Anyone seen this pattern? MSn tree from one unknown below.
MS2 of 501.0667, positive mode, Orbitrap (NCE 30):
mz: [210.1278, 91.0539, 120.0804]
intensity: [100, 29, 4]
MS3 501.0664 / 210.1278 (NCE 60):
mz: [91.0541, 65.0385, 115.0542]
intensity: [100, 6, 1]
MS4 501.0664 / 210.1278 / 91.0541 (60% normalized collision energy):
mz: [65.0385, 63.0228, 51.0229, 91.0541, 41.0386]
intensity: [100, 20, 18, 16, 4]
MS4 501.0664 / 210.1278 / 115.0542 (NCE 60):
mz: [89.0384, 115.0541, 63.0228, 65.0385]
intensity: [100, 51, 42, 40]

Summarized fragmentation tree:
C23H22IN2O3+, minus C8H6INO3 gives C15H16N+, minus C8H9N gives C7H7+
C23H22IN2O3+, minus C8H6INO3 gives C15H16N+, minus C6H9N gives C9H7+
In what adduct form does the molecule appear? [M+H]+
Give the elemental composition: C23H21IN2O3
Structure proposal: O=C(O)c1cc(I)ccc1NC(=O)C(Cc1ccccc1)NCc1ccccc1
